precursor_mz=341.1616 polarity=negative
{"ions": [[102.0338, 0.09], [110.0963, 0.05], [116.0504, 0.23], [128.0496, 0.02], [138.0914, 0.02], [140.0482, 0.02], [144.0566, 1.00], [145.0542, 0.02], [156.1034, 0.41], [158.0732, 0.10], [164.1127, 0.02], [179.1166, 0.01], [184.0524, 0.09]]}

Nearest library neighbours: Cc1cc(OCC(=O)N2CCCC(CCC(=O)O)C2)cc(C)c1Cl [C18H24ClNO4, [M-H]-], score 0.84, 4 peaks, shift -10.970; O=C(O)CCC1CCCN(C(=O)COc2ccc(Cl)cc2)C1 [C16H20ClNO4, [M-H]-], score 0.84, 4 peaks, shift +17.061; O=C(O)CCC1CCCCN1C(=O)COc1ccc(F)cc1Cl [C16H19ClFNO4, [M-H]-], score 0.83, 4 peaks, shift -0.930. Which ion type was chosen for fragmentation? [M-H]-. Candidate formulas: C18H22N4O3 (-0.9 ppm), C13H22F4N4O2 (+2.9 ppm), C15H23FN4O4 (-4.3 ppm), C11H27FN6OS2 (+5.0 ppm), C13H28FN2O5P (-9.1 ppm); 48 CHNOPSFCl formulas within 10 ppm. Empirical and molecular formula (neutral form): C18H22N4O3. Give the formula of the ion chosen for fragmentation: C18H21N4O3-. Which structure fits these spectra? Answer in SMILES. O=C(O)CCC1CCCN(C(=O)Cn2cnc(-c3ccccc3)n2)C1. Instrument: Bruker timsTOF Pro 2. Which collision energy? 60 eV. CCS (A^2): 196.6.
